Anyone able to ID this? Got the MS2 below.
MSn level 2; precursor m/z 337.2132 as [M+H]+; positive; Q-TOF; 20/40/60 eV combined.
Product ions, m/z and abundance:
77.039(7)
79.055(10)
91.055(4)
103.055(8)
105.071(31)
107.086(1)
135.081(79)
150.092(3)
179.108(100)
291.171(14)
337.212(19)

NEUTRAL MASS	336.2049
FRAGMENTS	291.171 C16H23N2O3+, 179.108 C11H15O2+, 135.081 C9H11O+, 105.071 C8H9+, 79.055 C6H7+
DIAGNOSTIC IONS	91.055 = benzyl/tropylium, 77.039 = phenyl
FORMULA	C18H28N2O4
SMILES	CCOCc1cc(CN2CCCC(O)(CC(N)=O)C2)ccc1OC
